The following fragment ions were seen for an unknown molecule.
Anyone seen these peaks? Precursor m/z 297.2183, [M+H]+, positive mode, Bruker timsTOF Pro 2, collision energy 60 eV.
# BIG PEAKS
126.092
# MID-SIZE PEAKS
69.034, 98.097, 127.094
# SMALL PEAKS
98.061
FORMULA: C16H28N2O3
SMILES: CCC(C(=O)NC1CC(C)(OC)C1(C)C)N1CCCC1=O
